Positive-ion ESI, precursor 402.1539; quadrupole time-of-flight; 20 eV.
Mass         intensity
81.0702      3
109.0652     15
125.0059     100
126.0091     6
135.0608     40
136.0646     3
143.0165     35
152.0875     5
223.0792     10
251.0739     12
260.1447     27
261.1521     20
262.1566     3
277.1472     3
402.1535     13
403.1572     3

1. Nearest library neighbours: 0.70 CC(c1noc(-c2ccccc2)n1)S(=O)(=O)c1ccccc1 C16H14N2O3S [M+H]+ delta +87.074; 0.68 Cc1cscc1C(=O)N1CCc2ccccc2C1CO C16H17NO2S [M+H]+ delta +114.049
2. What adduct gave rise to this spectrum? [M+H]+
3. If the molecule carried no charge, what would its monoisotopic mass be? 401.1461
4. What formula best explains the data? C22H24FNO3S
5. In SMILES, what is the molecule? O=C(NC1CC1c1cccc(F)c1)C1(S(=O)(=O)c2ccccc2)CCCCC1
